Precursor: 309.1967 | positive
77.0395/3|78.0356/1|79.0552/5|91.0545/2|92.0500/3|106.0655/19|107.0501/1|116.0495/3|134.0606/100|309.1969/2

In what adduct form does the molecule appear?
[M+H]+
Candidate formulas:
C12H26ClFN6 (+0.9 ppm), C20H24N2O (+1.8 ppm), C16H30ClFO2 (-7.8 ppm); 17 CHNOPSFCl formulas within 10 ppm
What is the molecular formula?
C20H24N2O
What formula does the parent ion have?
C20H25N2O+
What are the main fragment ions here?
134.0606 C8H8NO+; 106.0655 C7H8N+; 79.0552 C6H7+; 77.0395 C6H5+
Neutral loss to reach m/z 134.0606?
C12H17N
Do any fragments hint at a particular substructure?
77.0395 = phenyl
Which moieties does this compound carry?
amide; tertiary amine; benzene ring; piperidine
Structure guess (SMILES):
Cc1ccccc1C1CCN(Cc2cccc(C(N)=O)c2)CC1
What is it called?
3-{[4-(2-methylphenyl)piperidin-1-yl]methyl}benzamide
MS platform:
Bruker timsTOF Pro 2
CE:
40 eV
CCS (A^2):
184.3
